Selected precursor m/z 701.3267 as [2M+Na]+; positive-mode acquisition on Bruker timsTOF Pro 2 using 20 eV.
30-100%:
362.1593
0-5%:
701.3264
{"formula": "C17H25NO6"}
